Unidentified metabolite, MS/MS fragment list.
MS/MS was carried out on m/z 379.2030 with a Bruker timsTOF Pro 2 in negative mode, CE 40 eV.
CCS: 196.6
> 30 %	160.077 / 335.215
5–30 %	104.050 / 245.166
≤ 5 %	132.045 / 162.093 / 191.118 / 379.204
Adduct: [M-H]-
Formula: C23H28N2O3
Rdbe: 11
Groups: carboxylic acid; amide; tertiary amine; benzene ring; piperidine
Smiles: CC(C(=O)NCc1ccc(C(=O)O)cc1)N1CCCC(C)(c2ccccc2)C1
